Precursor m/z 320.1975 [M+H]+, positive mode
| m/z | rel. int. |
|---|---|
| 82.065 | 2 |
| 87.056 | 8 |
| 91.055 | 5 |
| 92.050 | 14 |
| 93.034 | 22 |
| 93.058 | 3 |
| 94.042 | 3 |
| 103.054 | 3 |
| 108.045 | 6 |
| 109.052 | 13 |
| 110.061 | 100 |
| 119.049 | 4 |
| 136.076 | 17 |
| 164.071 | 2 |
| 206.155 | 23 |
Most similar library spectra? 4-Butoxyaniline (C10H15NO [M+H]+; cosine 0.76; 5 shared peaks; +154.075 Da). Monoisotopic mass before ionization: 319.1896. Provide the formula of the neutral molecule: C17H25N3O3. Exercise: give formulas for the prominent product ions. 206.155 C13H20NO+; 110.061 C6H8NO+; 93.034 C6H5O+. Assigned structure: CC(NC(N)=O)C(=O)Nc1ccc(OCC2CCCCC2)cc1. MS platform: Bruker timsTOF Pro 2. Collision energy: 60 eV. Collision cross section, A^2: 191.7.
